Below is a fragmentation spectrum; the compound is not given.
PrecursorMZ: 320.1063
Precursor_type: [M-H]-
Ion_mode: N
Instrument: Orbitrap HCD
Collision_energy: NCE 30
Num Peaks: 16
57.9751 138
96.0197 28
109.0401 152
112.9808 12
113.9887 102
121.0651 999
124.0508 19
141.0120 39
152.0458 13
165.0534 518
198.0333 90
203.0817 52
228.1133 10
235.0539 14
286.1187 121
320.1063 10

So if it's [M-H]-, the molecule itself is 320.1063 + 1.0073 = 321.1136 Da.
Mass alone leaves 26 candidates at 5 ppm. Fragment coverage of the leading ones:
C12H17F2N3O5 -0.2 ppm, 79%
C9H20N7O2PS -0.3 ppm, 95%
C15H19N3O3S -3.5 ppm, 100%
C7H21ClFN7O2S -4.4 ppm, 80%
In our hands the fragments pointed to C15H19N3O3S: -3.5 ppm, RDBE 8.
Given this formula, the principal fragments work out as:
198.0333 C7H8N3O2S-, loss of C8H10O
141.0120 C5H5N2OS-, loss of C10H13NO2
121.0651 C8H9O-, loss of C7H9N3O2S
113.9887 C3H2N2OS-, loss of C12H16NO2
57.9751 CNS-, loss of C14H18N2O3
For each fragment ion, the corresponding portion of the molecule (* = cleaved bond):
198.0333 *CC(=O)NNC(=S)NC(=O)C1CC1
141.0120 *NC(=S)NC(=O)C1CC1
121.0651 *Oc1c(C)cccc1C
113.9887 *CC(=O)NNC(*)=S
The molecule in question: N-({2-[(2,6-dimethylphenoxy)acetyl]hydrazino}carbothioyl)cyclopropanecarboxamide (C15H19N3O3S), SMILES Cc1cccc(C)c1OCC(=O)NNC(=S)NC(=O)C1CC1.
